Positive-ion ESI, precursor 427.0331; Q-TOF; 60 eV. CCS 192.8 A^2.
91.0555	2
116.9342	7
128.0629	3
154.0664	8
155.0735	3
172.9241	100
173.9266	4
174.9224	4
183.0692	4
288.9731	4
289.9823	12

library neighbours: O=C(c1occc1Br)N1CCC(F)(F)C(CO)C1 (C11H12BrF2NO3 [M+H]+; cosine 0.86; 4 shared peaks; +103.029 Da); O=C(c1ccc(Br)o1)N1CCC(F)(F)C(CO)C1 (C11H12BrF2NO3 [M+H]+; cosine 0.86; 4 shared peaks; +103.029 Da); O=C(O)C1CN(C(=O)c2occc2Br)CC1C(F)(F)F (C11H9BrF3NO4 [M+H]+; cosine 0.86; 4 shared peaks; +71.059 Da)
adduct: [M+H]+
neutral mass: 426.0249
formula: C17H19BrN2O4S
precursor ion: C17H20BrN2O4S+
fragments: 289.9823 C13H9BrNO2+, 288.9731 C13H8BrNO2+, 172.9241 C5H2BrO2+, 116.9342 C3H2Br+
diagnostic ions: 91.0555 = benzyl/tropylium
groups: amide; sulfonamide; benzene ring; furan; aryl bromide
smiles: O=S(=O)(c1ccc2c(c1)CCN2C(=O)c1ccc(Br)o1)N(CC)CC
